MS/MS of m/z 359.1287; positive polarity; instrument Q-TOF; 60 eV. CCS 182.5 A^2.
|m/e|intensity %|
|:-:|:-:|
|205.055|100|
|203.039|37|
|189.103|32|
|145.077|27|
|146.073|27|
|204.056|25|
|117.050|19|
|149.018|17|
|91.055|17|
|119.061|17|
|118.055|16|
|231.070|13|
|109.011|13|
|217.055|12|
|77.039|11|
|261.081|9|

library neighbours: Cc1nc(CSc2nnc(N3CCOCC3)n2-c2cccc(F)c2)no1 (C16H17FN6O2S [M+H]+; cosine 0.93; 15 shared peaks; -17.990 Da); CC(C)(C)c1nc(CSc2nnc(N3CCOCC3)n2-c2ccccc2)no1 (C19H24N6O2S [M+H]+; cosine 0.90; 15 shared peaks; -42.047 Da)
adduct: [M+H]+
candidate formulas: C16H18N6O2S (+0.6 ppm), C11H19ClN10S (+3.0 ppm), C12H18N6O7 (-6.3 ppm), C15H23Cl2F3N2 (+6.7 ppm); 96 CHNOPSFCl formulas within 10 ppm
formula: C16H18N6O2S
fragments: 231.070 C11H11N4S+; 217.055 C10H9N4S+; 205.055 C9H9N4S+; 203.039 C9H7N4S+; 77.039 C6H5+
smiles: C(Sc1nnc(N2CCOCC2)n1-c1ccccc1)c1noc(C)n1
